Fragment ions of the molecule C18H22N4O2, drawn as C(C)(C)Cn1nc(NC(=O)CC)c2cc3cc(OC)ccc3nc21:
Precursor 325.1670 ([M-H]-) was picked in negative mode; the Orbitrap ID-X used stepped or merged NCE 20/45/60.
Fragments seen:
| m/z | rel. int. | ion |
|---|---|---|
| 325.1667 | 999 | C18H21N4O2- |
| 281.1047 | 640 | C15H13N4O2- |
| 41.9983 | 158 | CNO- |
| 224.0343 | 131 |  |
| 254.1172 | 125 |  |
| 197.0473 | 121 |  |
| 310.1433 | 104 | C17H18N4O2- |
| 239.0578 | 97 | C12H7N4O2- |
| 212.0703 | 78 | C11H8N4O- |
| 198.0547 | 74 |  |
| 269.1042 | 55 | C14H13N4O2- |
| 238.0990 | 52 | C14H12N3O- |
